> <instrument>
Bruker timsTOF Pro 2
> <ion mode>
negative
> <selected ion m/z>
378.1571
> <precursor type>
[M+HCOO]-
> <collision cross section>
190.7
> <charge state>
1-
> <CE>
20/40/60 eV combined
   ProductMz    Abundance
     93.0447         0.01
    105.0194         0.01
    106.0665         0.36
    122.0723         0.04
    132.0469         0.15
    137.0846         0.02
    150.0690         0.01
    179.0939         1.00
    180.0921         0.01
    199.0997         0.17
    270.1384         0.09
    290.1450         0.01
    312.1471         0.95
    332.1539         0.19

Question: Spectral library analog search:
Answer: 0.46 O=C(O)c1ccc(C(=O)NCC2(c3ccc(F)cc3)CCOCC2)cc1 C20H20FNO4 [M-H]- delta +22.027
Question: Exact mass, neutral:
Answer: 333.1601
Question: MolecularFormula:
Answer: C16H20FN5O2
Question: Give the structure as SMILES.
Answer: Cc1ccc(CC(=O)NCC2CC(F)CN2c2nnc(C)o2)cn1
